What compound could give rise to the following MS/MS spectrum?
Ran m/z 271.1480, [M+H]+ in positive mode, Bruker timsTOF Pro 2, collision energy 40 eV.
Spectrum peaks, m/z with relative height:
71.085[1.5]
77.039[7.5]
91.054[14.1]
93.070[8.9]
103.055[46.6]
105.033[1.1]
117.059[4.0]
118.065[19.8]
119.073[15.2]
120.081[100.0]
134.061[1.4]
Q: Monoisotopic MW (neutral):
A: 270.1402
Q: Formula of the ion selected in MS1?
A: C13H23N2O2S+
Q: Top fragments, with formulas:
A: 120.081 C8H10N+; 119.073 C8H9N+; 118.065 C8H8N+; 117.059 C8H7N+; 103.055 C8H7+; 93.070 C7H9+; 91.054 C7H7+; 77.039 C6H5+
Q: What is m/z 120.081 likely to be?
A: C8H10N+
Q: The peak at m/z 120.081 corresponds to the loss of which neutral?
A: C5H13NO2S
Q: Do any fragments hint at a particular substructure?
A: 91.054 = benzyl/tropylium, 77.039 = phenyl
Q: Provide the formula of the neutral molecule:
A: C13H22N2O2S
Q: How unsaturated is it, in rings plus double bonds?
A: 4
Q: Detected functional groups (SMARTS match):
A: primary amine; sulfonamide; benzene ring
Q: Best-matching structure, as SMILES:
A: CCC(C)CS(=O)(=O)NCC(N)c1ccccc1
